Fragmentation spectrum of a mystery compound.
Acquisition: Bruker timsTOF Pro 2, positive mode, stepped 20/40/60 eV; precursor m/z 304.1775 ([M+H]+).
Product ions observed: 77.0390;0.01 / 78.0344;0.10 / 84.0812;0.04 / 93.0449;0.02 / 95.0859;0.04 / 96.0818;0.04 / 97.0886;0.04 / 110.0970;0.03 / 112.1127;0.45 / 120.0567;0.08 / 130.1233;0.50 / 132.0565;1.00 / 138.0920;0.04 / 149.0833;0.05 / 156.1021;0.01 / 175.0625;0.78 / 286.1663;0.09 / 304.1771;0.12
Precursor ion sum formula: C15H22N5O2+. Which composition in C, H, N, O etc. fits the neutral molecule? C15H21N5O2. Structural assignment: C1CCC(C(C)(C)O)N1C(=O)NCc1nnc2ccccn12. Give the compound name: 2-(2-hydroxypropan-2-yl)-N-({[1,2,4]triazolo[4,3-a]pyridin-3-yl}methyl)pyrrolidine-1-carboxamide.
